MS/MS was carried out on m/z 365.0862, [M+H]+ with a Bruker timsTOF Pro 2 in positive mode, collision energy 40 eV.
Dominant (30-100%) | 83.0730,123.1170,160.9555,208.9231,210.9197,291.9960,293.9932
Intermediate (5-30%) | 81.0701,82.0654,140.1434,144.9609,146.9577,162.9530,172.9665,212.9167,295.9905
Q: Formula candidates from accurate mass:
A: C15H22Cl2N2O2S (+2.8 ppm), C20H14FN2O2P (+3.4 ppm), C11H20ClF2N2O5P (+6.3 ppm), C14H18F6S2 (+9.6 ppm); 144 CHNOPSFCl formulas within 10 ppm
Q: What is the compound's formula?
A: C15H22Cl2N2O2S
Q: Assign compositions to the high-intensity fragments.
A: 291.9960 C11H12Cl2NO2S+; 208.9231 C6H3Cl2O2S+; 83.0730 C5H9N+
Q: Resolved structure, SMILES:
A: CC1(C)CC(NS(=O)(=O)c2ccc(Cl)cc2Cl)CC(C)(C)N1
Q: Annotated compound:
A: 2,4-dichloro-N-(2,2,6,6-tetramethylpiperidin-4-yl)benzene-1-sulfonamide
